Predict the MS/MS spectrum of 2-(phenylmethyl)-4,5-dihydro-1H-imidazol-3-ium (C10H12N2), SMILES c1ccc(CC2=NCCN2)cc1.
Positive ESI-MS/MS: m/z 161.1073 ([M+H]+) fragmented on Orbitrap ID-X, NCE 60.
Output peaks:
| m/z | rel. int. | ion |
|---|---|---|
| 44.0494 | 43 | C2H6N+ |
| 65.0384 | 4 |  |
| 91.0541 | 100 | C7H7+ |
| 103.0542 | 3 | C8H7+ |
| 161.1076 | 16 | C10H13N2+ |
